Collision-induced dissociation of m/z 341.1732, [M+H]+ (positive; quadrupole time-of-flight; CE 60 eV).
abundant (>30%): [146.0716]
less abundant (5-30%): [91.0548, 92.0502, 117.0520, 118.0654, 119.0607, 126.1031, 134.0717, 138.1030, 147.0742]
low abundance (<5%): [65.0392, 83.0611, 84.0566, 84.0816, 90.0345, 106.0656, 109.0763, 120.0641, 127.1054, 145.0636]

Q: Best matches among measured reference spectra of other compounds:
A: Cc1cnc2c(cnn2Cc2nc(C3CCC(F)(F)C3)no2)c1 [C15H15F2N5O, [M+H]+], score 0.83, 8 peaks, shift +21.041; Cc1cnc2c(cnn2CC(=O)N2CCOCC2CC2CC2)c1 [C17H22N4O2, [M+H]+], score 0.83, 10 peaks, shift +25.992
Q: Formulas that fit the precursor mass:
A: C17H20N6O2 (+3.4 ppm), C19H26F2OS (-3.9 ppm), C14H30ClN2O3P (-6.9 ppm); 48 CHNOPSFCl formulas within 10 ppm
Q: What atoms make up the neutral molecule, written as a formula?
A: C17H20N6O2
Q: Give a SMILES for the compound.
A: CC(=O)N1CCCC(c2noc(Cn3ncc4cc(C)cnc43)n2)C1
